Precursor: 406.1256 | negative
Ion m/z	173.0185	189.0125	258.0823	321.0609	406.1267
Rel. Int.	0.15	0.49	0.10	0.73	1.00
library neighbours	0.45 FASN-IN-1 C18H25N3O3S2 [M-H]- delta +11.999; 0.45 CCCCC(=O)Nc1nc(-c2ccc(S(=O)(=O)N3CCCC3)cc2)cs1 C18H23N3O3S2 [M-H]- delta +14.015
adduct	[M-H]-
candidate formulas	C19H25N3O3S2 (-2.1 ppm), C12H22F4N5O4P (-4.1 ppm), C15H25N3O8S (-8.3 ppm), C19H25F4NS2 (-8.8 ppm), C24H22ClNO3 (+10.0 ppm); 155 CHNOPSFCl formulas within 10 ppm
formula	C19H25N3O3S2
fragments	258.0823 C14H14N2OS-, 173.0185 C9H5N2S-
groups	sulfonamide; benzene ring; piperidine; thiazole
smiles	C1CCOC1CNc1nc(-c2ccc(S(=O)(=O)N3CCCCC3)cc2)cs1
instrument	Bruker timsTOF Pro 2
collision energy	20/40/60 eV combined
ccs	207.8
